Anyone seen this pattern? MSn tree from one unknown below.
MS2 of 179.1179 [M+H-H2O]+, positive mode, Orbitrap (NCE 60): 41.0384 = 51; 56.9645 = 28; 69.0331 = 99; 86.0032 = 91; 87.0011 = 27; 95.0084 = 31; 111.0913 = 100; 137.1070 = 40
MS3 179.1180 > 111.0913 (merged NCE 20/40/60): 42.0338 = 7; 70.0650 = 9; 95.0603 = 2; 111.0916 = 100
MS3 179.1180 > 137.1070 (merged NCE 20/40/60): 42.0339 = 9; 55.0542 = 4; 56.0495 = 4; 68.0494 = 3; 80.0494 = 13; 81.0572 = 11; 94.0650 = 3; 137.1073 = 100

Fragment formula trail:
C10H15N2O+ -(C4H4O)-> C6H11N2+
C10H15N2O+ -(C2H2O)-> C8H13N2+
1. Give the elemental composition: C10H16N2O2
2. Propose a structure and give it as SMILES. Cc1nn(C(C)CC(=O)O)c(C)c1C
3. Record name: 3-(3,4,5-Trimethyl-pyrazol-1-yl)-butyric acid
